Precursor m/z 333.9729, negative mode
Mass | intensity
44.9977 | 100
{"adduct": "[M+HCOO]-", "formula": "C10H9BrFNO3", "fragments": "44.9977 CHO2-", "smiles": "c1(Br)ccc(N2CC(CO)OC2=O)cc1F", "instrument": "Orbitrap ID-X", "collision_energy": "NCE 20"}
